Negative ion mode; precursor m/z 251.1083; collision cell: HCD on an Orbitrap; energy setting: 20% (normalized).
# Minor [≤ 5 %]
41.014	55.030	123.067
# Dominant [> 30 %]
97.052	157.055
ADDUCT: [M-H]-
FORMULA: C10H16N6S
CLASS: Organoheterocyclic compounds > Azoles > Imidazoles
SMILES: CN=C(NC#N)NCCSCc1nc[nH]c1C
NAME: cimetidine
